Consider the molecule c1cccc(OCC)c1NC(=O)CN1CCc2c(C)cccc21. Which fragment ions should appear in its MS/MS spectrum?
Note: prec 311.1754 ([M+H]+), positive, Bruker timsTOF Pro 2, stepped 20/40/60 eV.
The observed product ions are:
130.0655 13
131.0732 17
146.0970 100
CCS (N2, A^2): 177.9
